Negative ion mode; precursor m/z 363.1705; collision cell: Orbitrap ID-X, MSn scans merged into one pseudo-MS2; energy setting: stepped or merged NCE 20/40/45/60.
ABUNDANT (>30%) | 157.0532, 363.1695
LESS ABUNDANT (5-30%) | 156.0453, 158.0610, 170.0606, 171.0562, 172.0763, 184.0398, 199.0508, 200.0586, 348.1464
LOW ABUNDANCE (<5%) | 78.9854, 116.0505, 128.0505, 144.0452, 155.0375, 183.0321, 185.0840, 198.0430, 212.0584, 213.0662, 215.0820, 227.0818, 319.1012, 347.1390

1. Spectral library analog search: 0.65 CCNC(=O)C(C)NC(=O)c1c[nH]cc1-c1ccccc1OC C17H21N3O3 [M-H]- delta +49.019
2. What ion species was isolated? [M-H]-
3. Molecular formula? C22H24N2O3
4. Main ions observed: 348.1464 C21H20N2O3-, 200.0586 C11H8N2O2-, 199.0508 C11H7N2O2-, 184.0398 C11H6NO2-, 171.0562 C10H7N2O-, 158.0610 C10H8NO-, 157.0532 C10H7NO-, 156.0453 C10H6NO-
5. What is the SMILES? CCOc1ccccc1CCNC(=O)C=Cc1c[nH]c2c(OC)cccc12
